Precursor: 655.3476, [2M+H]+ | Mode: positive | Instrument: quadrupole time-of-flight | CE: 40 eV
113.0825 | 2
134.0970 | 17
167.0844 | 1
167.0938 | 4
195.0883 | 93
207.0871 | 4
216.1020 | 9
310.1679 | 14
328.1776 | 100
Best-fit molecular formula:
C17H21N5O2
Which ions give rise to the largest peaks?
328.1776 C17H22N5O2+, 310.1679 C17H20N5O+, 216.1020 C13H14NO2+, 207.0871 C9H11N4O2+, 195.0883 C8H11N4O2+, 167.0938 C7H11N4O+, 134.0970 C9H12N+
Translate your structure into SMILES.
Cc1c(C)cccc1N1CC(C(=O)Nc2nnn(C)c2C)CC1=O
